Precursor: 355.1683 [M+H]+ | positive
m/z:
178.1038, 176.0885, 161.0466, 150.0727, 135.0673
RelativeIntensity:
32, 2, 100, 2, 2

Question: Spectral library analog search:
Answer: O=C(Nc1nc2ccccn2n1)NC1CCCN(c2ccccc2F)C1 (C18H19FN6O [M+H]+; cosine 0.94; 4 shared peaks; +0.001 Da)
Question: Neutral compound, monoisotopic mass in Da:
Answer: 354.1604
Question: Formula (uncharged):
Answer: C18H19FN6O
Question: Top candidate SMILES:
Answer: O=C(Nc1nc2ccccn2n1)NC1CCCN(c2cccc(F)c2)C1
Question: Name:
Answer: 1-[1-(3-fluorophenyl)piperidin-3-yl]-3-{[1,2,4]triazolo[1,5-a]pyridin-2-yl}urea
Question: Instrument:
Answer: Bruker timsTOF Pro 2
Question: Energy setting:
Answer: 40 eV
Question: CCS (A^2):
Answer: 184.9
